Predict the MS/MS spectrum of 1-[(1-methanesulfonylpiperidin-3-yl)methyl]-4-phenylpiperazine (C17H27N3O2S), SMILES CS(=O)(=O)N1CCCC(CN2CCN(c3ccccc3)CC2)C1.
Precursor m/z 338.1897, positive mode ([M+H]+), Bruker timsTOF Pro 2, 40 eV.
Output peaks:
# tall (>30%)
120.0813 [C8H10N+] / 122.0276 [C3H8NO2S+] / 175.1237 [C11H15N2+] / 176.0748 [C7H14NO2S+] / 219.1168 / 338.1903 [C17H28N3O2S+]
# medium (5-30%)
70.0662 [C4H8N+] / 82.0660 [C5H8N+] / 96.0812 [C6H10N+] / 97.0889 [C6H11N+] / 98.0968 [C6H12N+] / 132.0814 [C9H10N+] / 160.1001 [C10H12N2+] / 162.1156 [C10H14N2+] / 163.1233 [C10H15N2+]
# short (<5%)
108.0120 [C2H6NO2S+] / 118.0657 [C8H8N+] / 127.1238 [C7H15N2+] / 134.0968 [C9H12N+] / 336.1743
Ion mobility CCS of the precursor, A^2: 179.1
